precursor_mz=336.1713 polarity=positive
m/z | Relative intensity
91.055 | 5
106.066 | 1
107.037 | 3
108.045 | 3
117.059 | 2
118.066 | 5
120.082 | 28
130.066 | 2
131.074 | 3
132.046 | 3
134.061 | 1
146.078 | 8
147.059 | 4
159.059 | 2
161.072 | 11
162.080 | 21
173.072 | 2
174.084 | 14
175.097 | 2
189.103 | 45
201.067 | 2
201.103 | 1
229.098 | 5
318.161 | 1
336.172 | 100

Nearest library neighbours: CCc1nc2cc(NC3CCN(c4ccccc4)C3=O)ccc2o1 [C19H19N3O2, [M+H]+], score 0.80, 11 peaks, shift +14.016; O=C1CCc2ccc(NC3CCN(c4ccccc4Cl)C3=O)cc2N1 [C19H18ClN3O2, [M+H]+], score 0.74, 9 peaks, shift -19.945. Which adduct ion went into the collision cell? [M+H]+. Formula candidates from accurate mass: C14H26ClF4NO (+0.4 ppm), C20H21N3O2 (+1.9 ppm), C18H26NO3P (-3.0 ppm), C15H21F4N3O (+5.8 ppm), C18H20F3N3 (+9.2 ppm); 36 CHNOPSFCl formulas within 10 ppm. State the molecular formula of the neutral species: C20H21N3O2. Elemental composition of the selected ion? C20H22N3O2+. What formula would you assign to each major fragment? 189.103 C11H13N2O+, 162.080 C9H10N2O+, 161.072 C9H9N2O+, 120.082 C8H10N+, 118.066 C8H8N+. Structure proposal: CCc1nc2cc(NC3CCN(c4ccc(C)cc4)C3=O)ccc2o1. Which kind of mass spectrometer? Bruker timsTOF Pro 2. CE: stepped 20/40/60 eV. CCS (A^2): 192.1.
